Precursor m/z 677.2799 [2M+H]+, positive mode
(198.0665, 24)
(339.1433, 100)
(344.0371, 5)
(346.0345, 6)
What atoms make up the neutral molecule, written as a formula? C16H17F3N4O. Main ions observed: 339.1433 C16H18F3N4O+; 198.0665 C11H8N3O+. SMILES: CCN(CCC(F)(F)F)C(=O)c1cccc(Nc2cnccn2)c1. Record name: N-ethyl-3-[(pyrazin-2-yl)amino]-N-(3,3,3-trifluoropropyl)benzamide. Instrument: Bruker timsTOF Pro 2. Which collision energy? 40 eV. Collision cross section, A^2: 248.9.
